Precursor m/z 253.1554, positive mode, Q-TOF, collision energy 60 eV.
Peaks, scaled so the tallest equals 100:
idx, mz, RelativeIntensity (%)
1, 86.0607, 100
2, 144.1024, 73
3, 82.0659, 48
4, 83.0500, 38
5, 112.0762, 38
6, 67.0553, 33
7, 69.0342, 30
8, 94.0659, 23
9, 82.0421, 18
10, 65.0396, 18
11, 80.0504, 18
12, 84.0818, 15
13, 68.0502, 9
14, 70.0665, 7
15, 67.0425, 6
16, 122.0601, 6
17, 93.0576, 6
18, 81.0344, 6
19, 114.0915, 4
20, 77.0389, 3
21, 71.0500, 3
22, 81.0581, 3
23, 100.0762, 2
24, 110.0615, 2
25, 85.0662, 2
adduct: [M+H]+
neutral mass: 252.1474
formula: C13H20N2O3
fragments: 144.1024 C7H14NO2+, 86.0607 C4H8NO+, 82.0659 C5H8N+
smiles: COC1CC(CO)N(Cc2ncc(C3CC3)o2)C1
